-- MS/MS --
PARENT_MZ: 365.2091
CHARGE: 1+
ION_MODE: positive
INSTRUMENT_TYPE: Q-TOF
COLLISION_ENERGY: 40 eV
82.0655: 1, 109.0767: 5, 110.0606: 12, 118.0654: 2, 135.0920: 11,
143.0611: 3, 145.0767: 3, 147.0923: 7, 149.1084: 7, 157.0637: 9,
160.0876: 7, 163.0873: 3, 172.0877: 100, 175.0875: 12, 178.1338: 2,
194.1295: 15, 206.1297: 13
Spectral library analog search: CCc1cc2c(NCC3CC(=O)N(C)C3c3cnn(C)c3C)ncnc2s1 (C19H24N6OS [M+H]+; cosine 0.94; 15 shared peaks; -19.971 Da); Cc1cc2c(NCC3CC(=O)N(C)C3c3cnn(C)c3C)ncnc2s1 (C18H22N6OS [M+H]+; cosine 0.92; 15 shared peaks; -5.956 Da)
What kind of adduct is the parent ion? [M+H]+
Formula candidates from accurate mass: C17H33O6P (+1.0 ppm), C20H24N6O (+1.8 ppm), C16H32N2O5S (-3.8 ppm), C22H30F2S (-5.0 ppm), C14H28F4N2O4 (+9.1 ppm); 43 CHNOPSFCl formulas within 10 ppm
Molecular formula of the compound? C20H24N6O
Please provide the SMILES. Cc1cccc2c(NCC3CC(=O)N(C)C3c3cnn(C)c3C)ncnc12
Record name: (4S,5R)-5-(1,5-dimethyl-1H-pyrazol-4-yl)-1-methyl-4-{[(8-methylquinazolin-4-yl)amino]methyl}pyrrolidin-2-one
